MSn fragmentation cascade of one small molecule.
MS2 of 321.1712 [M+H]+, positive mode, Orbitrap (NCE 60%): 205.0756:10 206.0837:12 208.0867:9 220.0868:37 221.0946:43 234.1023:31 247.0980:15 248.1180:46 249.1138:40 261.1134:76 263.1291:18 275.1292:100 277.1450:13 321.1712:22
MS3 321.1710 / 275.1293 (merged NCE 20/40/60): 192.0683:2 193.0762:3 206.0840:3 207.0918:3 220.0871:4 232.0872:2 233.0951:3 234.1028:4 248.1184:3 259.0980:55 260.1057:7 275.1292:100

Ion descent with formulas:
C19H21N4O+, minus C2H6O gives C17H15N4+
- What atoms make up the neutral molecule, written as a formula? C19H20N4O
- In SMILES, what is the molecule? CNc1ccc(-c2nc(N3CCOCC3)cc3ccccc23)cn1
